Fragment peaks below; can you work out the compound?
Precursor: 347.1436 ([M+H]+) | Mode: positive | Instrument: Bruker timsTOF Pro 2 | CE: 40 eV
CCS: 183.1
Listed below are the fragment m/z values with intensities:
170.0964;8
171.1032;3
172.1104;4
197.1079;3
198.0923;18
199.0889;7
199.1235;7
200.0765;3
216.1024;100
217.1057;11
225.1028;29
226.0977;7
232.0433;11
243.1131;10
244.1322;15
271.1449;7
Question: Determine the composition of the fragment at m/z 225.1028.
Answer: C14H13N2O+
Question: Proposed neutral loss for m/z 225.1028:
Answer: C4H10O2S
Question: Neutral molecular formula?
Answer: C18H22N2O3S
Question: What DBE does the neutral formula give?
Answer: 9
Question: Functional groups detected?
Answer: ester, aniline nitrogen, benzene ring, pyridine
Question: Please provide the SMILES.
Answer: CCOC(=O)c1cnc2c(C)cc(C)cc2c1N1CCS(=O)CC1
